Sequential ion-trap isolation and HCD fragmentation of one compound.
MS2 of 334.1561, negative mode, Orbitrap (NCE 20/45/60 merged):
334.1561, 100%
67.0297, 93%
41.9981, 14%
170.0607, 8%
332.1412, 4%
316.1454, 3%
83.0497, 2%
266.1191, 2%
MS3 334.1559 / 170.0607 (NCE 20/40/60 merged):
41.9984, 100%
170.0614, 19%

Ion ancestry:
C20H20N3O2-, minus C9H12N2O gives C11H8NO-
Q: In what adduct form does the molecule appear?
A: [M-H]-
Q: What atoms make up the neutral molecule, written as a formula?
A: C20H21N3O2
Q: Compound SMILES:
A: O=C(NC1CC(Cn2ccnc2)CC1O)c1ccc2ccccc2c1
